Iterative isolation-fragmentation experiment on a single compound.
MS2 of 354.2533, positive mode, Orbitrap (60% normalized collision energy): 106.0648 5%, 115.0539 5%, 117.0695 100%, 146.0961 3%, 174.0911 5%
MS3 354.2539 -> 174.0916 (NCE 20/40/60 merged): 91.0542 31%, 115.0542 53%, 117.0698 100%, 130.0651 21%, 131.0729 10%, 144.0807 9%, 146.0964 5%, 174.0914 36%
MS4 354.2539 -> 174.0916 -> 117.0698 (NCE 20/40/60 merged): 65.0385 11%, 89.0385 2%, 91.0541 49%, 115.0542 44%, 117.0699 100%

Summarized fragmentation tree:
C22H32N3O+ -(C11H20N2)-> C11H12NO+ -(C2H3NO)-> C9H9+
1. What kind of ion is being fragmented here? [M+H]+
2. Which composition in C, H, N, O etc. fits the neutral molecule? C22H31N3O
3. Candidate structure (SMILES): CN(C(=O)NCC1(N)C2CC3CC(C2)CC1C3)C1Cc2ccccc2C1
